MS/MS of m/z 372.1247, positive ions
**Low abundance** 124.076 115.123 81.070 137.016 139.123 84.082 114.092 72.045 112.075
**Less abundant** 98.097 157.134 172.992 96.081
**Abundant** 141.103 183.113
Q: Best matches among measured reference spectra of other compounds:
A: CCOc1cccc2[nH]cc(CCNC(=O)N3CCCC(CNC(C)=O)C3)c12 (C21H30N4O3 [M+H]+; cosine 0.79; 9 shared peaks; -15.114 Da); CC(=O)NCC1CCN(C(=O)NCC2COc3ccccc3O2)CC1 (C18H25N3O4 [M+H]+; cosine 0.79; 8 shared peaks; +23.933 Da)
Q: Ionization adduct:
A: [M+H]+
Q: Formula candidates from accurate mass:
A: C17H23Cl2N3O2 (+1.9 ppm), C16H23ClN3O3P (+2.3 ppm), C14H27FNO3PS2 (+5.5 ppm), C18H26ClNOS2 (+8.1 ppm); 105 CHNOPSFCl formulas within 10 ppm
Q: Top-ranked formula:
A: C17H23Cl2N3O2
Q: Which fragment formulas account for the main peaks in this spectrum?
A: 183.113 C9H15N2O2+; 172.992 C8H7Cl2+; 157.134 C8H17N2O+; 141.103 C7H13N2O+; 124.076 C7H10NO+; 115.123 C6H15N2+; 98.097 C6H12N+; 96.081 C6H10N+
Q: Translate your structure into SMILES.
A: C(C)(=O)NCC1CCCN(C(=O)NC(C)c2cc(Cl)ccc2Cl)C1
Q: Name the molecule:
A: N-[(1S)-1-(2,5-dichlorophenyl)ethyl]-3-(acetamidomethyl)piperidine-1-carboxamide
Q: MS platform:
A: Bruker timsTOF Pro 2
Q: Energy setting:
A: 40 eV
Q: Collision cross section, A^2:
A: 185.9
